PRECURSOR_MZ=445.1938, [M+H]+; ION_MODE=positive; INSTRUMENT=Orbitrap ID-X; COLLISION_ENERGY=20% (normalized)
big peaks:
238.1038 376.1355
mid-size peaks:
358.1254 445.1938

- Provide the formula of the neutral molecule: C24H26F2N2O4
- Neutral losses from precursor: C4H9NO (morpholine) to 358.1254
- Structure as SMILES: O=C(c1ccc(OCC2CCCN(C(=O)c3ccc(F)c(F)c3)C2)cc1)N1CCOCC1
